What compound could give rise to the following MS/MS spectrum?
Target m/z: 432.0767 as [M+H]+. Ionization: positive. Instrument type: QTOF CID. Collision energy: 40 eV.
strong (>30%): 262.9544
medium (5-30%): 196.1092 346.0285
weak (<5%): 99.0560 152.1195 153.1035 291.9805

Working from [M+H]+: M = 432.0767 - 1.0073 = 431.0694 Da.
Against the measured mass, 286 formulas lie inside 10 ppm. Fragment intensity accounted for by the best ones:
C16H16F2N3O7P +0.1 ppm, 100%
C16H16F3N5O2S2 -0.8 ppm, 100%
C18H17ClF3N3O2S +2.8 ppm, 100%
C18H17ClF3N3O2S and C16H16F2N3O7P tie on the fragments. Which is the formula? C18H17ClF3N3O2S (+2.8 ppm, RDBE 10).
Fragments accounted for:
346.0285 C15H12ClF3NOS+, loss of C3H6N2O
262.9544 C10H3ClF3OS+, loss of C8H15N3O
196.1092 C9H14N3O2+, loss of C9H4ClF3S
Structural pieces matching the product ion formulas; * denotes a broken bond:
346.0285 *C1CCCN(C(=O)c2sc3cc(C(F)(F)F)ccc3c2Cl)C1
262.9544 *C(=O)c1sc2cc(C(F)(F)F)ccc2c1Cl
196.1092 *C(=O)N1CCCC(N2CCNC2=O)C1
Assigned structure O=C(c1sc2cc(C(F)(F)F)ccc2c1Cl)N1CCCC(N2CCNC2=O)C1; molecular formula C18H17ClF3N3O2S.
Stereo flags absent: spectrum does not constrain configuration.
